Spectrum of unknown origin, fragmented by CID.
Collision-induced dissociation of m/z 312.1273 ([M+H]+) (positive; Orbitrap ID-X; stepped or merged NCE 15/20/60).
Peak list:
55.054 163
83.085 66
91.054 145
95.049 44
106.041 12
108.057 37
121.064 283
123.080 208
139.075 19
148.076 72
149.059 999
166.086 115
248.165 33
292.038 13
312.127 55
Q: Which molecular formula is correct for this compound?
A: C15H21NO4S
Q: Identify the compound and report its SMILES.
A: COc1ccc(C(=O)NS(=O)(=O)C2CCCCC2)c(C)c1
